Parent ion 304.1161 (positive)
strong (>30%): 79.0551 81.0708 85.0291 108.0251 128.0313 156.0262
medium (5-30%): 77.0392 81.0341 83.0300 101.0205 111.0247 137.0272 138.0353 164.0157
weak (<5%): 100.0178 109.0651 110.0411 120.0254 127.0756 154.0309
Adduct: [M+H]+
Candidate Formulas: C14H16F3NO3 (+2.0 ppm), C9H20ClF2N5S (-2.6 ppm), C12H16ClF2N5 (+8.6 ppm), C11H20F3NO3S (-9.2 ppm), C20H14FNO (+9.5 ppm); 44 CHNOPSFCl formulas within 10 ppm
Formula: C14H16F3NO3
Smiles: O=C(CCC1CCCO1)Nc1ccc(F)cc1OC(F)F
Instrument: Bruker timsTOF Pro 2
Collision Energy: 60 eV
Ccs: 163.3
